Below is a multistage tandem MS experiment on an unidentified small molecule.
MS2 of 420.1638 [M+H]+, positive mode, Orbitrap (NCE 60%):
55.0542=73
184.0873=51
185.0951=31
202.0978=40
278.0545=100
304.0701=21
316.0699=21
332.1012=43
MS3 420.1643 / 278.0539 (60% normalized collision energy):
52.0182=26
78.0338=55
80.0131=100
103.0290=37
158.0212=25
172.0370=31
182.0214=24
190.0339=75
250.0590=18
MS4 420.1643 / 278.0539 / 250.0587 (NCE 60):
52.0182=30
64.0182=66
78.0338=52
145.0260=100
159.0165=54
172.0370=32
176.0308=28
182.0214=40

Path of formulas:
C20H21F3N5O2+, minus C7H14N2O gives C13H7F3N3O+, minus CO gives C12H7F3N3+
Empirical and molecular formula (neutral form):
C20H20F3N5O2
Which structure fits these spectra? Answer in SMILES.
CC(NCc1nc2ccc(Oc3cc(F)c(F)c(F)c3)nc2n1C1CCC1)C(N)=O
